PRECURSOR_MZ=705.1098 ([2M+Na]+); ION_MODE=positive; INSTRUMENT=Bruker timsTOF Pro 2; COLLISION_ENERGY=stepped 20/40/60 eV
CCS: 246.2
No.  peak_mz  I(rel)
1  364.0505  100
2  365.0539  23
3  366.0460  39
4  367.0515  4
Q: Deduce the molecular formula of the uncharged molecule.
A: C14H16ClN3O3S
